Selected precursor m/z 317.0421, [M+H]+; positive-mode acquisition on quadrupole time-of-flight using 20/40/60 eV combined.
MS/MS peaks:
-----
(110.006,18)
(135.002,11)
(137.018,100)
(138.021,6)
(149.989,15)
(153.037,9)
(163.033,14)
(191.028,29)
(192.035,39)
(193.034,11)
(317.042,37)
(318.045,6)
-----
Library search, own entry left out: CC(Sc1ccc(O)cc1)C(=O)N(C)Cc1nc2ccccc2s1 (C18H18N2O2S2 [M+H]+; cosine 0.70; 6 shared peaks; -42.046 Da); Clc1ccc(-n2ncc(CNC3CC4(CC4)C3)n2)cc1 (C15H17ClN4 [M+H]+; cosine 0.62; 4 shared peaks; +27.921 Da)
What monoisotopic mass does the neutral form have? 316.0340
Empirical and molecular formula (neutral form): C15H12N2O2S2
Major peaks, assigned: 192.035 C9H8N2OS+, 191.028 C9H7N2OS+, 149.989 C6H2N2OS+, 137.018 C6H5N2S+, 110.006 C5H4NS+
Double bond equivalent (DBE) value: 11
Functional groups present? lactam; phenol; nitrile; thioether; benzene ring; thiophene
Deduced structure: N#Cc1ccsc1N1CCC(Sc2ccccc2O)C1=O
